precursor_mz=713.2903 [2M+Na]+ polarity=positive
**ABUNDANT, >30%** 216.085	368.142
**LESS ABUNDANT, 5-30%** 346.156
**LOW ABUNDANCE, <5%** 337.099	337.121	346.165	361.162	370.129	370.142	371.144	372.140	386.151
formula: C18H23N3O2S
instrument: Bruker timsTOF Pro 2
collision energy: 40 eV
ccs: 259.6
